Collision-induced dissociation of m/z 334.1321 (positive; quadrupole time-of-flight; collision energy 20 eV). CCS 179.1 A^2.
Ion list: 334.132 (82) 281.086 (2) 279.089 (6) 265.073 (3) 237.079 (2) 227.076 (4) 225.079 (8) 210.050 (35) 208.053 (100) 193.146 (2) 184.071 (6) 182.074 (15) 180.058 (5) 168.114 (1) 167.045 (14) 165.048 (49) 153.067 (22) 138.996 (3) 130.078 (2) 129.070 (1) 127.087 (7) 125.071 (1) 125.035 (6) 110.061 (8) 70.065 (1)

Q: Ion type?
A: [M+H]+
Q: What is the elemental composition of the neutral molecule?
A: C17H20ClN3O2
Q: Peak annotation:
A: 225.079 C11H14ClN2O+, 208.053 C11H11ClNO+, 182.074 C10H13ClN+, 165.048 C10H10Cl+, 153.067 C7H9N2O2+
Q: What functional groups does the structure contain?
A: urea, benzene ring, pyrrolidine, aryl chloride
Q: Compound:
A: 2-(3-chlorophenyl)-N-[(3-ethyl-1,2-oxazol-5-yl)methyl]pyrrolidine-1-carboxamide
Q: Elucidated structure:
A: Clc1cccc(C2CCCN2C(=O)NCc2cc(CC)no2)c1
